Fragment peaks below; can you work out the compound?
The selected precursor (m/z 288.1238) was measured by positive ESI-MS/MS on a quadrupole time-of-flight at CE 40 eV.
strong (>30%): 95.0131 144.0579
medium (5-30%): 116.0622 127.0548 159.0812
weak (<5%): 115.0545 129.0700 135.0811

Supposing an [M+H]+ ion, M works out to 288.1238 - 1.0073 = 287.1165 Da.
We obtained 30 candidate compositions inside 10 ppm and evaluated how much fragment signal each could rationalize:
C16H17NO4 +2.7 ppm, 100%
C10H18N5O3P +6.3 ppm, 93%
C9H14FN7O3 +8.0 ppm, 100%
C11H15F2N5O2 -10.0 ppm, 93%
Coverage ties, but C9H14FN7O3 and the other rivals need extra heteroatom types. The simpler C16H17NO4 is right (+2.7 ppm; RDBE 9).
Main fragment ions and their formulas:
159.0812 C11H11O+, loss of C5H7NO3
144.0579 C10H8O+, loss of C6H10NO3
135.0811 C9H11O+, loss of C7H7NO3
129.0700 C10H9+, loss of C6H9NO4
127.0548 C10H7+, loss of C6H11NO4
116.0622 C9H8+, loss of C7H10NO4
95.0131 C5H3O2+, loss of C11H15NO2
Fragmentation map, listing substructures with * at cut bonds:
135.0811 *CC(*)c1cccc(OC)c1
95.0131 *C(=O)c1ccco1
Verdict: c1(C2CC(O)CN2C(=O)c2ccco2)cccc(OC)c1 (formula C16H17NO4).
